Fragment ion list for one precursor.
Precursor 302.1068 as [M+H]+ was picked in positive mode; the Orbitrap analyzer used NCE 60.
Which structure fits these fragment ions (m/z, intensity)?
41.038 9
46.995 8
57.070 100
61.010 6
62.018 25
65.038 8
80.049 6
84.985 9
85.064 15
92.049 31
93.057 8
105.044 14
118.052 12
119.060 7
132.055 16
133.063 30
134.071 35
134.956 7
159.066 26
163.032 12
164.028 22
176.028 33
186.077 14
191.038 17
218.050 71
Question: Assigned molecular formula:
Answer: C14H15N5OS
Question: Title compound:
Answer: 3-methyl-N-[3-([1,2,4]triazolo[3,4-b][1,3,4]thiadiazol-6-yl)phenyl]butanamide
Question: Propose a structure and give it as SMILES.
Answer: n1cn2nc(-c3cccc(NC(=O)CC(C)C)c3)sc2n1
